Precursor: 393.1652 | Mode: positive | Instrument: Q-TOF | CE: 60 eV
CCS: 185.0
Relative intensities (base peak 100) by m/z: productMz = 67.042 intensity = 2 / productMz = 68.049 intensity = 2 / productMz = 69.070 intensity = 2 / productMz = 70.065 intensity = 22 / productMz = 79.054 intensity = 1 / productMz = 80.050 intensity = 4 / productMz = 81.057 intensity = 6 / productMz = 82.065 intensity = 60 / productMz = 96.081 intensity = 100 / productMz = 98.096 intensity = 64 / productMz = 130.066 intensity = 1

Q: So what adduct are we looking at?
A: [M+H]+
Q: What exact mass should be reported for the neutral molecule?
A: 392.1570
Q: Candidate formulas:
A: C20H25FN2O3S (+2.4 ppm), C11H30FN6O2PS2 (-3.6 ppm), C14H28Cl2F2N4O2 (+5.6 ppm), C15H25F5N2O2S (+5.7 ppm), C19H24F4O4 (-8.0 ppm); 130 CHNOPSFCl formulas within 10 ppm
Q: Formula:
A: C20H25FN2O3S
Q: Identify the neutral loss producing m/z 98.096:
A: C14H14FNO3S
Q: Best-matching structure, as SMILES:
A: COc1ccc(S(=O)(=O)N(c2ccccc2)C2CCN(C)CC2)c(C)c1F
